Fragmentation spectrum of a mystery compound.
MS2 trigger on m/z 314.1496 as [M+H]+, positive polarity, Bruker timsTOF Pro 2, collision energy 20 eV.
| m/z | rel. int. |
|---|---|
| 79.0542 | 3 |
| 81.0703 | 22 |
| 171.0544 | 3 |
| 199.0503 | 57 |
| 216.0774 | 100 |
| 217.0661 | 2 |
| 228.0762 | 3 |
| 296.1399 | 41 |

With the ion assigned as [M+H]+, the free molecule has mass 314.1496 - 1.0073 = 313.1423.
Within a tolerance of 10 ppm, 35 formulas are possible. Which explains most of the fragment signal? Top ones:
C17H19N3O3 -1.0 ppm, 99%
C10H16FN9O2 +3.9 ppm, 99%
C15H24NO4P -6.3 ppm, 99%
C13H15N9O +7.6 ppm, 99%
Fragments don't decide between C17H19N3O3 and C13H15N9O here. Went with C17H19N3O3 (-1.0 ppm, RDBE 10).
Formulas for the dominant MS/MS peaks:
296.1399 C17H18N3O2+, loss of water (H2O)
216.0774 C11H10N3O2+, loss of C6H10O
199.0503 C11H7N2O2+, loss of C6H13NO
171.0544 C10H7N2O+, loss of C7H13NO2
81.0703 C6H9+, loss of C11H11N3O3
Annotation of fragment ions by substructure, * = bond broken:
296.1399 *C1(CNC(=O)c2cnc(Oc3ccccc3)cn2)CCCC1
216.0774 *NC(=O)c1cnc(Oc2ccccc2)cn1
199.0503 *C(=O)c1cnc(Oc2ccccc2)cn1
171.0544 *c1cnc(Oc2ccccc2)cn1
The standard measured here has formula C17H19N3O3 and structure O=C(NCC1(O)CCCC1)c1cnc(Oc2ccccc2)cn1.
